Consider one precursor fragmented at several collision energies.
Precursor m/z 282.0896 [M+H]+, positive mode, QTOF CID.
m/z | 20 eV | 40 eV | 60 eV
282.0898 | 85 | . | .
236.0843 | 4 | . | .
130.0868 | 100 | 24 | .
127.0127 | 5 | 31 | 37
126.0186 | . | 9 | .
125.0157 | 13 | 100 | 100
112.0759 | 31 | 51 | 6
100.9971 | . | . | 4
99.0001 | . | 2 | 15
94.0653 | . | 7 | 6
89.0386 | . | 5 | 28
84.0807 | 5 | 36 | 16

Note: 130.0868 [C6H12NO2+] is the top peak at low CE, replaced by 125.0157 [C7H6Cl+] once the energy is high.
Fragments	130.0868 C6H12NO2+; 125.0157 C7H6Cl+; 112.0759 C6H10NO+; 89.0386 C7H5+; 84.0807 C5H10N+
Formula	C14H16ClNO3
Smiles	O=C(O)C1CCN(C(=O)Cc2cccc(Cl)c2)CC1
Name	1-[2-(3-chlorophenyl)acetyl]piperidine-4-carboxylic acid
